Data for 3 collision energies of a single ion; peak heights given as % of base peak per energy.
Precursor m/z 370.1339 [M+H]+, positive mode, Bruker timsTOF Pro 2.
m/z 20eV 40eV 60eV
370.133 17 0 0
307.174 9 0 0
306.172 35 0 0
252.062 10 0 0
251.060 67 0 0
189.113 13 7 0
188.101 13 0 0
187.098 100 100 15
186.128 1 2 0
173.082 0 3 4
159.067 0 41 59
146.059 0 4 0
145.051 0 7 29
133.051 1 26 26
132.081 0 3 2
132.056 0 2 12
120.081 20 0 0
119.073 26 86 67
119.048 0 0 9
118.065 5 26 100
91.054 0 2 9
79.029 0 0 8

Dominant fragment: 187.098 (C10H11N4+) at low energy, 118.065 (C8H8N+) at high energy.
{"fragments": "251.060 C10H11N4O2S+; 189.113 C10H13N4+; 187.098 C10H11N4+; 159.067 C8H7N4+; 145.051 C7H5N4+; 133.051 C6H5N4+; 132.056 C7H6N3+; 120.081 C8H10N+", "formula": "C18H19N5O2S", "smiles": "N#Cc1ccc(N2CCCC(S(=O)(=O)N3CCc4ccccc43)C2)nn1"}
